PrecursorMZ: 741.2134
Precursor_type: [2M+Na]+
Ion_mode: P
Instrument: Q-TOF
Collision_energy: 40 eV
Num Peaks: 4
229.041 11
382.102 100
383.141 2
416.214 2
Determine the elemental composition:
C18H21N3OS2
Elucidated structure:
Cc1sc2nc(C(C)N3CCCC3c3ccsc3)[nH]c(=O)c2c1C
